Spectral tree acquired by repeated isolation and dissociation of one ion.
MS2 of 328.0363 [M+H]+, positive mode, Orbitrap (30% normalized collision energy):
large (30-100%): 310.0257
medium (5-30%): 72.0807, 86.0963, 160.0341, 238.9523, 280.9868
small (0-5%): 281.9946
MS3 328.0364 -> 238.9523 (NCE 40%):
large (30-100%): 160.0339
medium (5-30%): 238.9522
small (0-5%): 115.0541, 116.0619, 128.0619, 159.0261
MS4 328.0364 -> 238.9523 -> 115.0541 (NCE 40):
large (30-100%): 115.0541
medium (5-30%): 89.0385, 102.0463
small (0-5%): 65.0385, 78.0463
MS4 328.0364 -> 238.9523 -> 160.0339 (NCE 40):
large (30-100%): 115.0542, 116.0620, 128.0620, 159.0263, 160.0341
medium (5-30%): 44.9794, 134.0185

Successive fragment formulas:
C14H19BrNOS+ -(C4H11NO)-> C10H8BrS+ -(Br)-> C10H8S+
- State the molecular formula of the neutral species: C14H18BrNOS
- Name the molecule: 1-(5-bromo-1-benzothien-2-yl)-2-(diethylamino)ethanol
- Structure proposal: CCN(CC)CC(O)c1cc2cc(Br)ccc2s1
